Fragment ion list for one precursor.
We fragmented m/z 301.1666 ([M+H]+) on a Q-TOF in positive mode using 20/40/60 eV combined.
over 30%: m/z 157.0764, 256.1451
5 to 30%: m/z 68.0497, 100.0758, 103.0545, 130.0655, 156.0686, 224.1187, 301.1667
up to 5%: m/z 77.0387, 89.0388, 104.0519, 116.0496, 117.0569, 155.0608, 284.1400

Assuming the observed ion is [M+H]+, M is 301.1666 - 1.0073 = 300.1593 Da.
Searched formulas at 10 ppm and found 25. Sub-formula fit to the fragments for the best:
C9H20N10S 0.0 ppm, 17%
C8H22ClFN8O +1.4 ppm, 23%
C16H20N4O2 +2.3 ppm, 97%
C9H17FN10O +7.5 ppm, 78%
C11H18F2N8 -9.7 ppm, 30%
Selected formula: C16H20N4O2 (error +2.3 ppm, RDBE 9).
Fragment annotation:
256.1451 C15H18N3O+, loss of formamide (or NH3 + CO) (CH3NO)
224.1187 C14H14N3+, loss of C2H7NO2
157.0764 C10H9N2+, loss of C6H12N2O2
156.0686 C10H8N2+, loss of C6H13N2O2
100.0758 C5H10NO+, loss of C11H11N3O
These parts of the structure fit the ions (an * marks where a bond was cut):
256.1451 *C1CC(OC)CN1Cc1nccn1-c1ccccc1
224.1187 *C1CC(*)N(Cc2nccn2-c2ccccc2)C1
157.0764 *Cc1nccn1-c1ccccc1
156.0686 *Cc1nccn1-c1ccccc1
Assigned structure c1cn(-c2ccccc2)c(CN2CC(OC)CC2C(N)=O)n1; molecular formula C16H20N4O2.
